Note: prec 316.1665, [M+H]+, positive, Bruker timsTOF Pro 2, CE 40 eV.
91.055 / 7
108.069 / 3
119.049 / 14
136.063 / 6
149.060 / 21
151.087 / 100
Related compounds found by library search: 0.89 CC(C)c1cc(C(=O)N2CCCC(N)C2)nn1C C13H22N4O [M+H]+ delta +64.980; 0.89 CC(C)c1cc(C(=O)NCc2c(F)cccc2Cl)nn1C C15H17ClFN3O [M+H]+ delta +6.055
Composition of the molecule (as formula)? C17H21N3O3
Determine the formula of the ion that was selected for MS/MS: C17H22N3O3+
Annotate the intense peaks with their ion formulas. 151.087 C8H11N2O+; 149.060 C9H9O2+; 136.063 C7H8N2O+; 119.049 C8H7O+; 91.055 C7H7+
Diagnostic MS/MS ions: 91.055 = benzyl/tropylium
SMILES: COC(=O)c1cccc(CNC(=O)c2cc(C(C)C)n(C)n2)c1
